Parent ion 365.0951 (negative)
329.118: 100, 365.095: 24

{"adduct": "[M+Cl]-", "formula": "C17H19ClN4O", "precursor_ion": "C17H19Cl2N4O-", "smiles": "O=C(Cc1ccc(Cl)cc1)Nc1cnc(N2CCCCC2)nc1", "name": "2-(4-CHLOROPHENYL)-N-[2-(PIPERIDIN-1-YL)PYRIMIDIN-5-YL]ACETAMIDE", "instrument": "Orbitrap ID-X", "collision_energy": "NCE 15"}
